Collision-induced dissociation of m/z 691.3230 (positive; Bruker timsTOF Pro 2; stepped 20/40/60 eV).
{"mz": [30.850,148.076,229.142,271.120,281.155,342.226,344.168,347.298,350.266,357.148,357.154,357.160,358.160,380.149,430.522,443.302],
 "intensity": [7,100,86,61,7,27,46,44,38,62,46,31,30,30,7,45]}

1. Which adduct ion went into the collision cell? [2M+Na]+
2. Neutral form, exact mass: 334.1675
3. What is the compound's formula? C13H26N4O4S
4. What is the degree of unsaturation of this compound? 3
5. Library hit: 2-{4-[(4-methylpiperazin-1-yl)sulfonyl]piperazin-1-yl}butanoic acid
6. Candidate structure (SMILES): CCC(C(=O)O)N1CCN(S(=O)(=O)N2CCN(C)CC2)CC1
